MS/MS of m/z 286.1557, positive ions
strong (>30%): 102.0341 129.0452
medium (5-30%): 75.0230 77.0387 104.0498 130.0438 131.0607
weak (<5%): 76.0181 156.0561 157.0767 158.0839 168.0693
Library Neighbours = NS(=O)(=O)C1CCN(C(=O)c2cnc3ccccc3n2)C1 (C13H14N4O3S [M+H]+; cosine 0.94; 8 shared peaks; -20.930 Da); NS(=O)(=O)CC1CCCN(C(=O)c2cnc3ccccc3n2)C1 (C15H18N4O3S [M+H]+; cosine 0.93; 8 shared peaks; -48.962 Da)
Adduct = [M+H]+
Candidate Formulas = C11H22F3N3S (-0.8 ppm), C16H19N3O2 (+2.4 ppm), C9H16FN9O (+7.9 ppm), C13H23N3O2S (-9.4 ppm); 20 CHNOPSFCl formulas within 10 ppm
Formula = C16H19N3O2
Smiles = c1cccc2ncc(C(=O)N3CC(C)(C)OCC3C)nc12
Name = 2-[(5S)-2,2,5-trimethylmorpholine-4-carbonyl]quinoxaline
Instrument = Bruker timsTOF Pro 2
Collision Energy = 60 eV
Ccs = 165.6
